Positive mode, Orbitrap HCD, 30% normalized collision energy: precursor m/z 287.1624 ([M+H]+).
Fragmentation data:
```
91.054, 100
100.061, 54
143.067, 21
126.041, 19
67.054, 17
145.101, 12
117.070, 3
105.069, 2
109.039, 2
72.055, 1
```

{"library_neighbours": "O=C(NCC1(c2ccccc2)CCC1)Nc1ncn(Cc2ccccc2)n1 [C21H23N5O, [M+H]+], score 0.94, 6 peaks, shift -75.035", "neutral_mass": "286.1542", "candidate_formulas": "C11H19FN6O2 (-0.8 ppm), C13H22F4O2 (-1.6 ppm), C14H18N6O (+3.2 ppm), C13H23ClN4O (-3.2 ppm); 9 CHNOPSFCl formulas within 5 ppm", "formula": "C14H18N6O", "fragments": "145.101 C11H13+, 143.067 C3H7N6O+, 126.041 C3H4N5O+, 117.070 C9H9+, 100.061 C2H6N5+, 91.054 C7H7+, 67.054 C5H7+", "rdbe": "9", "smiles": "Cn1nnc(NC(=O)NCC2CC(c3ccccc3)C2)n1"}
